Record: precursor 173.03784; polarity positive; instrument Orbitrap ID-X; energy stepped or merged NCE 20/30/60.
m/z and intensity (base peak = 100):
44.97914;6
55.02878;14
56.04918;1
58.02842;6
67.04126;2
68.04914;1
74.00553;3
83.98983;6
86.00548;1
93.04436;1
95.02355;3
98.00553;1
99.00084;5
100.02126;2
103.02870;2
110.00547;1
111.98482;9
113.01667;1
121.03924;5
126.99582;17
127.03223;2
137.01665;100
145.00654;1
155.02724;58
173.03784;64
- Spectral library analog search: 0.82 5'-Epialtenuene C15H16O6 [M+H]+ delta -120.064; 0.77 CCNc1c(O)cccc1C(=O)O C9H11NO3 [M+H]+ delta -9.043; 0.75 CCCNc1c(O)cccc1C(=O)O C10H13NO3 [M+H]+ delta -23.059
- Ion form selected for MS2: [M+H]+
- MONOISOTOPIC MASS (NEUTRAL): 172.0306
- Which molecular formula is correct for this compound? C6H8N2O2S
- What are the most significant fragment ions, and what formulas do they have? 155.02724 C6H7N2OS+, 137.01665 C6H5N2S+, 126.99582 C4H3N2OS+, 111.98482 C4H2NOS+, 83.98983 C3H2NS+
- Substructure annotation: carboxylic acid; thiazole
- Can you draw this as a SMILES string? CCNc1scnc1C(=O)O
